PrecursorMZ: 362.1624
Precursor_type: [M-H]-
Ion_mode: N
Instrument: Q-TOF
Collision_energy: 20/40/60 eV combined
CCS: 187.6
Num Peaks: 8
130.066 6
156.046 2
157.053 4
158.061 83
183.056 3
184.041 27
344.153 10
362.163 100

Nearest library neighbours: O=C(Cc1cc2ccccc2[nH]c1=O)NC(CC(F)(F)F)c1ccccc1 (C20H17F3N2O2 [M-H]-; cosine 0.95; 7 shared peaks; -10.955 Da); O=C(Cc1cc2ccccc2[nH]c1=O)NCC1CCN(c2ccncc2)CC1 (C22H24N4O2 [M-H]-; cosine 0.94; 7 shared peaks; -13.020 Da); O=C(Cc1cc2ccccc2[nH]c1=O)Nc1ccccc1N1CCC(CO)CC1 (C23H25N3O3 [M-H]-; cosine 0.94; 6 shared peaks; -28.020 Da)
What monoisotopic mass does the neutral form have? 363.1695
Assigned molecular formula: C20H21N5O2
From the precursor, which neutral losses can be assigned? H2O (water) to 344.153
Any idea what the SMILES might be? O=C(Cc1cc2ccccc2[nH]c1=O)NC1CCCN(c2cccnn2)C1
